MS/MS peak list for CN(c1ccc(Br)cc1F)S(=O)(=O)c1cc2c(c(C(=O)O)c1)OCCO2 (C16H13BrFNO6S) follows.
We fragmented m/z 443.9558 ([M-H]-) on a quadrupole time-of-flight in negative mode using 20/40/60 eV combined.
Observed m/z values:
- strong [above 30% of base peak]: 201.9680 [C7H6BrFN-] 265.9295 [C7H6BrFNO2S-] 399.9673 [C15H12BrFNO4S-]
- medium [5-30%]: 78.9196 [Br-] 197.9979
- weak [below 5%]: 134.0357 [C8H6O2-]
CCS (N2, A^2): 190.8
